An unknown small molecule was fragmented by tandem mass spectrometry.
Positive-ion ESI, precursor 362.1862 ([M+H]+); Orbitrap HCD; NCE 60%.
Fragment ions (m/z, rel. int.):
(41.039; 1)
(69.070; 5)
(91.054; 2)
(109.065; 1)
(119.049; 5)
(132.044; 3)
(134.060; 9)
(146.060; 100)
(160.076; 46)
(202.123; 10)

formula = C22H23N3O2
class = Organic acids and derivatives > Carboxylic acids and derivatives
smiles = CC(C)CC(C(=O)Nc1ccc2[nH]ccc2c1)N1Cc2ccccc2C1=O
